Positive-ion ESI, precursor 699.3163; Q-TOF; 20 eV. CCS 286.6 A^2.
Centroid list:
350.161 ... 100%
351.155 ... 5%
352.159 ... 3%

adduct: [2M+H]+
formula: C19H19N5O2
precursor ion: C38H39N10O4+
fragments: 350.161 C19H20N5O2+
